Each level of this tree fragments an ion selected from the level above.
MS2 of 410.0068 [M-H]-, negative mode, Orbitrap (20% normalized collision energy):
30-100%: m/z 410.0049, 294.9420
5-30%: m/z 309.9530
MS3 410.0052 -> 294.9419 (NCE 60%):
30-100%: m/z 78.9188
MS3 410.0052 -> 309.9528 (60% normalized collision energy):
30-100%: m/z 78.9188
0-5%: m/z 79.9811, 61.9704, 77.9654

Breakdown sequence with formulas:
C17H17BrNO4S- -(C5H9NO2)-> C12H8BrO2S-
C17H17BrNO4S- -(C5H8O2)-> C12H9BrNO2S-
{"formula": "C17H18BrNO4S", "smiles": "CC(C)C(NS(=O)(=O)c1ccc(-c2ccc(Br)cc2)cc1)C(=O)O"}
